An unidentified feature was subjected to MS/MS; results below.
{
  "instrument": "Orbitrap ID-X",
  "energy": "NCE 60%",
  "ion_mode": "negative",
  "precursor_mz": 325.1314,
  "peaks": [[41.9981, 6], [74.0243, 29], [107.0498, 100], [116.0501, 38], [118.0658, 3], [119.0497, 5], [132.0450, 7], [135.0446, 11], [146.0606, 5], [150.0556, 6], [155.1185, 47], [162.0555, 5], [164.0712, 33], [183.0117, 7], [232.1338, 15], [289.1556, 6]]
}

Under [M+Cl]-, neutral M equals 325.1314 - 34.9694 = 290.1620 Da.
Tolerance 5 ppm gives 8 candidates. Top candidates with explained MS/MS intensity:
C10H23N6O2P 0.0 ppm, 61%
C9H19FN8O2 +1.7 ppm, 61%
C16H22N2O3 -3.6 ppm, 96%
Top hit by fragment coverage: C16H22N2O3 [-3.6 ppm, RDBE 7]
The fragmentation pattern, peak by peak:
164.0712 C9H10NO2-, loss of C7H12ClNO
155.1185 C8H15N2O-, loss of C8H7ClO2
135.0446 C8H7O2-, loss of C8H15ClN2O
116.0501 C8H6N-, loss of C8H16ClNO3
107.0498 C7H7O-, loss of C9H15ClN2O2
Structure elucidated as C1(NC(=O)CNC(=O)c2cc(C)ccc2O)CCCCC1; its formula is C16H22N2O3.
